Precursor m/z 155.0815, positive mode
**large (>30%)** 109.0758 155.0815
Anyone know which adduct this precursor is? [M+H]+
Write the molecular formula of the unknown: C7H10N2O2
What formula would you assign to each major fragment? 109.0758 C6H9N2+
Best-matching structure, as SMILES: Cc1ccnn1C(C)C(=O)O
Instrument: Orbitrap ID-X
Energy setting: 15% (normalized)
